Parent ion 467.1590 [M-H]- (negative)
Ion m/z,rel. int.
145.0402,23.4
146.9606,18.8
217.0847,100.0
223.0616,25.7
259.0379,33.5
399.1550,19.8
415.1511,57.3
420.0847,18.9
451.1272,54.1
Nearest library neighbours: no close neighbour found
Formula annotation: C23H25ClN6O3
Name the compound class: Morpholines
Q: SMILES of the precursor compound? CNC(=O)c1ccccc1Nc1nc(Nc2ccc(N3CCOCC3)cc2OC)ncc1Cl
Which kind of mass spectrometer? Orbitrap ID-X
Energy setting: 60% (normalized)
